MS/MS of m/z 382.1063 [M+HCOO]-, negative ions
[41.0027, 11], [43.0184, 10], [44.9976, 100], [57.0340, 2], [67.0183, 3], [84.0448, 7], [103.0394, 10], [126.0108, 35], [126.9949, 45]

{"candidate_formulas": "C17H20ClNO4 (0.0 ppm), C16H20NO5P (+0.6 ppm), C10H19F4N3O3S (-0.7 ppm), C14H21ClFNO5 (-3.4 ppm), C18H16ClN5 (-3.9 ppm); 34 CHNOPSFCl formulas within 5 ppm", "formula": "C17H20ClNO4", "fragments": "84.0448 C4H6NO-; 43.0184 C2H3O-; 41.0027 C2HO-", "groups": "amide; alcohol; benzene ring; furan; aryl chloride", "smiles": "CC(C)(Oc1ccc(Cl)cc1)C(=O)NCCC(O)c1ccco1", "instrument": "Orbitrap ID-X", "collision_energy": "60% (normalized)"}
